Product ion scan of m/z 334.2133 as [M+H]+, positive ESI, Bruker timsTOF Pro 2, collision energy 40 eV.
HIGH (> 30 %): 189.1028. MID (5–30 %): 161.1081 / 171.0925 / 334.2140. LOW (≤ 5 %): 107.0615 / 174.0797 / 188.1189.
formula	C18H27N3O3
smiles	O1CCC(CO)(CNC(=O)C2CN(c3ccccn3)CC2C)CC1
